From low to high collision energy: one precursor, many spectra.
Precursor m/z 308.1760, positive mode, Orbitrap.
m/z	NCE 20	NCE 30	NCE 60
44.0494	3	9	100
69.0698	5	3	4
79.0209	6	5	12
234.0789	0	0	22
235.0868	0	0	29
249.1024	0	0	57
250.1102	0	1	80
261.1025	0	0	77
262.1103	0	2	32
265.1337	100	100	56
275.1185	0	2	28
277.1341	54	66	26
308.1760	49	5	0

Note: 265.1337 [C17H17N2O+] is the top peak at low CE, replaced by 44.0494 [C2H6N+] once the energy is high.
Q: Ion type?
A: [M+H]+
Q: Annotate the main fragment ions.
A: 277.1341 C18H17N2O+, 275.1185 C18H15N2O+, 265.1337 C17H17N2O+, 262.1103 C17H14N2O+, 261.1025 C17H13N2O+, 250.1102 C16H14N2O+, 249.1024 C16H13N2O+, 235.0868 C15H11N2O+
Q: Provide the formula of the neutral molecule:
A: C19H21N3O
Q: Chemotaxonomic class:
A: Organoheterocyclic compounds / Benzazepines
Q: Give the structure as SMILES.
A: CN1CCC(=C2c3ccccc3CCn3c(C=O)cnc32)CC1
Q: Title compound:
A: Alcaftadine
